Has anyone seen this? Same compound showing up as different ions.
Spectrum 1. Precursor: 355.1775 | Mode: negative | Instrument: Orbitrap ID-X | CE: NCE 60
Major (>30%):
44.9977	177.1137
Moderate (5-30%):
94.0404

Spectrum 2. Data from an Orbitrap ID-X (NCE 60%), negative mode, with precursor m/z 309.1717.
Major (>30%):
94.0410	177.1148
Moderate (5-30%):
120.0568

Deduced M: 310.1793 from 355.1775 as [M+HCOO]-, 310.1790 from 309.1717 as [M-H]-.
{"formula": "C18H22N4O", "fragments": "from the [M-H]- precursor, 177.1148 C9H13N4-; 120.0568 C6H6N3-; 94.0410 C4H4N3-", "smiles": "O=C(CCc1ccccc1)N1CCC(Nc2ccncn2)CC1"}
